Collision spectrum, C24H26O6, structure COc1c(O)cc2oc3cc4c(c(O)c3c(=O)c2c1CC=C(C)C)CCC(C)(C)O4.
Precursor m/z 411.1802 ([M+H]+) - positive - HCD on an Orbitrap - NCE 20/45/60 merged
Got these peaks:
243.065 8 = C14H11O4+
271.060 11 = C15H11O5+
272.068 2 = C15H12O5+
284.032 14 = C15H8O6+
285.039 2 = C15H9O6+
297.039 5 = C16H9O6+
299.055 66 = C16H11O6+
307.060 3 = C18H11O5+
322.083 4 = C19H14O5+
325.071 3 = C18H13O6+
337.107 7 = C20H17O5+
355.117 60 = C20H19O6+
411.180 100 = C24H27O6+
